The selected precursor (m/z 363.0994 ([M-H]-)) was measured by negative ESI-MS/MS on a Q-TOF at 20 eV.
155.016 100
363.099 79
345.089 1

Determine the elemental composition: C15H19F3N2O3S. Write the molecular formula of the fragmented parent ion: C15H18F3N2O3S-. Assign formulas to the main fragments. 155.016 C7H7O2S-. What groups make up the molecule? amide; sulfone; tertiary amine; benzene ring; piperidine; trifluoromethyl. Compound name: 2-methanesulfonyl-N-[1-(2,2,2-trifluoroethyl)piperidin-4-yl]benzamide. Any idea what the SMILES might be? c1(C(=O)NC2CCN(CC(F)(F)F)CC2)ccccc1S(C)(=O)=O.
